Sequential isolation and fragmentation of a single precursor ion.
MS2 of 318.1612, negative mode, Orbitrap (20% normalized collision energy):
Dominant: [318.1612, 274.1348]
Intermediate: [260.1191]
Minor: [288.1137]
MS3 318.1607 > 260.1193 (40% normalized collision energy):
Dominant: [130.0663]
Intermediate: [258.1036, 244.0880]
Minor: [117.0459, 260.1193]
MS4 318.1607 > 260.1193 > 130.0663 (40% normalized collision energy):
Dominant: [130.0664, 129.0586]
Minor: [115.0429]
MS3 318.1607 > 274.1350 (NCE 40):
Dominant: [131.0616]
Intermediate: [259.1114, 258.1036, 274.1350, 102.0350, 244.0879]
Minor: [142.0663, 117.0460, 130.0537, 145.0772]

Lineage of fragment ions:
C20H20N3O- -(C3H6O)-> C17H14N3- -(C8H6N2)-> C9H8N-
C20H20N3O- -(C2H4O)-> C18H16N3-
adduct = [M-H]-
formula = C20H21N3O
smiles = Cc1[nH]c2ccccc2c1Cc1nc2ccccc2n1CC(C)O
